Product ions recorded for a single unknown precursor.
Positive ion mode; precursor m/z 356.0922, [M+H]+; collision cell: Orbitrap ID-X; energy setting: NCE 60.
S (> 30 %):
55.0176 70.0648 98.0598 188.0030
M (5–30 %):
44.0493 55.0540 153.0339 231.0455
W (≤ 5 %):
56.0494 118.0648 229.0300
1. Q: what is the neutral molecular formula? C16H19Cl2N3O2
2. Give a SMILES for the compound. O=C1CCCC(C(=O)N2CCN(c3c(Cl)cccc3Cl)CC2)N1
